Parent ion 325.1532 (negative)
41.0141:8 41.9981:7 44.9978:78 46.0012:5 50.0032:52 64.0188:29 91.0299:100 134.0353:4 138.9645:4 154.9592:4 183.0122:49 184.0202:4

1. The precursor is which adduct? [M-H]-
2. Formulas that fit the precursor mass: C15H18N8O (+0.4 ppm), C12H27FN4OS2 (-1.7 ppm), C20H20F2N2 (+3.1 ppm), C12H19FN8O2 (-3.1 ppm); 19 CHNOPSFCl formulas within 5 ppm
3. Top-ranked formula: C15H18N8O
4. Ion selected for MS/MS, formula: C15H17N8O-
5. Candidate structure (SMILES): CN1CC(NC(=O)c2ccn3nnnc3c2)C(c2cncn2C)C1
6. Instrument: Orbitrap ID-X
7. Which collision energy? NCE 60
